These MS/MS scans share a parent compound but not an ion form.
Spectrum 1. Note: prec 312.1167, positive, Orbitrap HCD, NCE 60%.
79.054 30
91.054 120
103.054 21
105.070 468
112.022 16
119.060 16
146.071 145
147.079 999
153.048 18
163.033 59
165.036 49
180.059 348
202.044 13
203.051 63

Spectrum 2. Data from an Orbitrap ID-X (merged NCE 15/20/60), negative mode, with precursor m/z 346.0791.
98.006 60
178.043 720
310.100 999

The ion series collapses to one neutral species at 311.1094 from 312.1167 as [M+H]+, 311.1097 from 346.0791 as [M+Cl]-.
FORMULA: C17H17N3OS
FRAGMENTS: from the [M+Cl]- precursor, 310.100 C17H16N3OS-
SMILES: Cc1sc(-c2ccn[nH]2)cc1NC(=O)CCc1ccccc1
NAME: N-[2-METHYL-5-(1H-PYRAZOL-5-YL)THIOPHEN-3-YL]-3-PHENYLPROPANAMIDE
